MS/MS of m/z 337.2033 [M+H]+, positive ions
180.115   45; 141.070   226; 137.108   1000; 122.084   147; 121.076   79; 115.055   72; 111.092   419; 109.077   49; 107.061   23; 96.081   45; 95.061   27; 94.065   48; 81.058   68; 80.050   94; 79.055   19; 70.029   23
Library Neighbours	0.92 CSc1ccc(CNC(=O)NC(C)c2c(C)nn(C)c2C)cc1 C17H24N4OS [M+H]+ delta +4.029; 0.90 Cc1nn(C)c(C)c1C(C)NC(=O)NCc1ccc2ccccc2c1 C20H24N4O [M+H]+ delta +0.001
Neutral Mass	336.1950
Candidate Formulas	C17H33FOS2 (+1.0 ppm), C20H24N4O (+3.0 ppm), C16H32O5S (-3.0 ppm), C12H25F5N4O (+3.5 ppm), C16H30ClFN2O2 (-5.8 ppm); 24 CHNOPSFCl formulas within 10 ppm
Formula	C20H24N4O
Rdbe	11
Groups	urea; benzene ring; pyrazole
Smiles	c1(CNC(=O)NC(C)c2c(C)nn(C)c2C)cccc2ccccc12
Name	1-[(naphthalen-1-yl)methyl]-3-[1-(1,3,5-trimethyl-1H-pyrazol-4-yl)ethyl]urea
Instrument	Bruker timsTOF Pro 2
Collision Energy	60 eV
Ccs	177.2
